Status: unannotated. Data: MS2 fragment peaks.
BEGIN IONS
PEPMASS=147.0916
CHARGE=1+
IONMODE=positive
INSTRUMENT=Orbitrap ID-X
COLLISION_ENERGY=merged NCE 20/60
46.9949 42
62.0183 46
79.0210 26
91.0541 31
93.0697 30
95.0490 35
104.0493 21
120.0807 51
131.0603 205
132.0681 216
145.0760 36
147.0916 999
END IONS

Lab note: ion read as [M+H]+, so M = 147.0916 - 1.0073 = 146.0843 Da.
Which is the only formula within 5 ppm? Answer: C9H10N2 (-0.5 ppm, RDBE 6).
The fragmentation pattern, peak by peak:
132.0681 C8H8N2+, loss of a methyl radical (CH3)
131.0603 C8H7N2+, loss of CH4
Name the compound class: Benzimidazoles
Name: 5,6-Dimethylbenzimidazole; Formula: C9H10N2; SMILES: Cc1cc2nc[nH]c2cc1C
